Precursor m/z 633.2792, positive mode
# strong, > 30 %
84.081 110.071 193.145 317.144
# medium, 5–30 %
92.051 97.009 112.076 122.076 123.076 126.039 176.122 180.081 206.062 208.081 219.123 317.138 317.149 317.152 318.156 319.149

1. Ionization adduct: [2M+H]+
2. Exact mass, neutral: 316.1358
3. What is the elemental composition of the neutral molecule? C16H20N4OS
4. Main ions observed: 317.144 C16H21N4OS+, 206.062 C11H12NOS+, 193.145 C10H17N4+, 110.071 C5H8N3+, 84.081 C5H10N+
5. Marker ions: 84.081 = tetrahydropyridinium (piperidine type)
6. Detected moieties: amide, piperidine, thiophene
7. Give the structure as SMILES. Cc1ccc(NC2CCN(C(=O)Cc3cccs3)CC2)nn1
8. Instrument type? Bruker timsTOF Pro 2
9. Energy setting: 60 eV
10. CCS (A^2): 241.2
